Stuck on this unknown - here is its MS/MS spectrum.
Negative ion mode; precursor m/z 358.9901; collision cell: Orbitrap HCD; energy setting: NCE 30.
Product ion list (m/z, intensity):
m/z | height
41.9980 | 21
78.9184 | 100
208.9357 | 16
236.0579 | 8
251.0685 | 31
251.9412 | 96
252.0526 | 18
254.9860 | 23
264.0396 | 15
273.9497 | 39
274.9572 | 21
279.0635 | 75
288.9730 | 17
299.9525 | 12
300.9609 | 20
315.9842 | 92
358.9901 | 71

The [M-H]- assignment implies a neutral mass of 358.9901 + 1.0073 = 359.9974 Da.
Allowing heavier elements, C13H9BrN6O2 fits at +0.9 ppm (RDBE 12).
Interpretation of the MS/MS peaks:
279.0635 C13H7N6O2-, loss of hydrogen bromide (BrH)
252.0526 C12H6N5O2-, loss of CH2BrN
251.0685 C12H7N6O-, loss of CHBrO
78.9184 Br-, loss of C13H8N6O2; bromide
41.9980 CNO-, loss of C12H8BrN5O; cyanate
Candidate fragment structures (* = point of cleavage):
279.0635 *c1cc(-c2nc(-c3cnn(C)c3)no2)c2[nH]c(=O)[nH]c2c1
Identity: 6-bromo-4-[3-(1-methyl-1H-pyrazol-4-yl)-1,2,4-oxadiazol-5-yl]-2,3-dihydro-1H-1,3-benzodiazol-2-one, C13H9BrN6O2, structure c1(-c2cc(Br)cc3[nH]c(=O)[nH]c23)nc(-c2cnn(C)c2)no1.
Isomeric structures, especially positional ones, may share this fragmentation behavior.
